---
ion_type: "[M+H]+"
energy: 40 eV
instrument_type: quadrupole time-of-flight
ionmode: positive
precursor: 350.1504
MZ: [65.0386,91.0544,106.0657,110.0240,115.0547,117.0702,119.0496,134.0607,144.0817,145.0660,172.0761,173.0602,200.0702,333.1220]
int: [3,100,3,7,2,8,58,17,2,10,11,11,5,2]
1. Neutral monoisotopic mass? 349.1426
2. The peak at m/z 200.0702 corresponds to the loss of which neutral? C8H10N2O
3. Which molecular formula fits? C20H19N3O3
4. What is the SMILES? Cc1ncoc1C(=O)N(Cc1ccccc1)Cc1cccc(C(N)=O)c1
